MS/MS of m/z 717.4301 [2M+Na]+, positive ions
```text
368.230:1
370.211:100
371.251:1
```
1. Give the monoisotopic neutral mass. 347.2209
2. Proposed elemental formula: C19H29N3O3
3. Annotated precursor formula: C38H58N6NaO6+
4. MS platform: Bruker timsTOF Pro 2
5. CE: 20 eV
6. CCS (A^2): 275.0
